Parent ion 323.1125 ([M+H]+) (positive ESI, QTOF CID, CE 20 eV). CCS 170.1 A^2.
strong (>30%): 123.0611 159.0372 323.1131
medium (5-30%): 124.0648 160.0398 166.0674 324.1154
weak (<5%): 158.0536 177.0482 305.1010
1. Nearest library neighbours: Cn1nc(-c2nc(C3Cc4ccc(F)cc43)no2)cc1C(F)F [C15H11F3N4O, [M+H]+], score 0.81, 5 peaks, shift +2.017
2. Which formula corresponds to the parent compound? C15H13F3N4O
3. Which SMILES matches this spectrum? Cc1cccc(Cc2noc(-c3cc(C(F)F)n(C)n3)n2)c1F
